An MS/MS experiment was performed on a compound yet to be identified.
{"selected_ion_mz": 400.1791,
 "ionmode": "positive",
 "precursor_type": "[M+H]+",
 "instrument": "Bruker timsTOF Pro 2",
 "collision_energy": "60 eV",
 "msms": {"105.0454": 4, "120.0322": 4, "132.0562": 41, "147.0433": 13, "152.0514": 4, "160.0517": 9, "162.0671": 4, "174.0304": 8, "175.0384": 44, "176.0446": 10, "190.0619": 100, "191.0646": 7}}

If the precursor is [M+H]+, then M = 400.1791 - 1.0073 = 399.1718 Da.
formula_candidates=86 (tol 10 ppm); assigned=C20H22FN5O3; error=+2.9 ppm; rdbe=12
Explaining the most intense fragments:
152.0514 C8H7FNO+, loss of C12H16N4O2
132.0562 C7H6N3+, loss of C13H17FN2O3
Fragment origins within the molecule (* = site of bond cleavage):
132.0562 *c1cnc2c(cnn2C)c1*
We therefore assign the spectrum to COc1cc(N2CCN(C(=O)c3cnc4c(cnn4C)c3OC)CC2)ccc1F, a compound of formula C20H22FN5O3.
